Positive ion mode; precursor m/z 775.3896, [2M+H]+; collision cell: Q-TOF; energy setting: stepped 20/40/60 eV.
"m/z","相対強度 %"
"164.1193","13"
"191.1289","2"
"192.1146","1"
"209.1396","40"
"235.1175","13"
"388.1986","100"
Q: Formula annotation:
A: C19H25N5O4
Q: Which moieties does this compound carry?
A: lactam; methoxy; urea; benzene ring; pyrazole
Q: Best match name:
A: 3-(3,4-dimethoxyphenyl)-1-[1-(1,3-dimethyl-1H-pyrazol-5-yl)-2-oxopiperidin-3-yl]urea
Q: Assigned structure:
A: COc1ccc(NC(=O)NC2CCCN(c3cc(C)nn3C)C2=O)cc1OC
